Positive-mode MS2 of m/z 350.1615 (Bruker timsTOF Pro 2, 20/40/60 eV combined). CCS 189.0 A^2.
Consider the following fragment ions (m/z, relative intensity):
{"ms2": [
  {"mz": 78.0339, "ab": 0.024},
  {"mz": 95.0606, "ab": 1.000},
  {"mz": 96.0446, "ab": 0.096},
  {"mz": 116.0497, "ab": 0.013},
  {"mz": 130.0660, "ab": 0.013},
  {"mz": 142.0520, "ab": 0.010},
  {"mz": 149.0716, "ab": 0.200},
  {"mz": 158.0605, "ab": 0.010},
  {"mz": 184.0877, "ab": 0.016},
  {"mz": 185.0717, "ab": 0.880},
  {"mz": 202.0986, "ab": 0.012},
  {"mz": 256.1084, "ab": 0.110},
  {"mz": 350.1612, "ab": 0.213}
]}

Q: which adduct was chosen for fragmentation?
[M+H]+
Q: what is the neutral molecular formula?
C19H19N5O2
Present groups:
amide; benzene ring; pyridine; pyrazole
2D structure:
Cn1ncc(C(=O)NCCC(=O)Nc2ccncc2)c1-c1ccccc1
What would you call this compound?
3-[(1-methyl-5-phenyl-1H-pyrazol-4-yl)formamido]-N-(pyridin-4-yl)propanamide
